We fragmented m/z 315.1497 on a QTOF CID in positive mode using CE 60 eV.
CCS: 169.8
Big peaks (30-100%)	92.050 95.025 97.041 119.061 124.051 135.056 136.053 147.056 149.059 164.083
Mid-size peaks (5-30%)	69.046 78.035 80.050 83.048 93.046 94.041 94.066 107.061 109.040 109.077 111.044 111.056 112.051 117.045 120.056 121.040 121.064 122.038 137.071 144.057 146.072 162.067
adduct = [M+H]+
formula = C13H22N4O3S
smiles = CCNS(=O)(=O)C1CCN(c2nccnc2OC(C)C)C1
name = N-ethyl-1-[3-(propan-2-yloxy)pyrazin-2-yl]pyrrolidine-3-sulfonamide
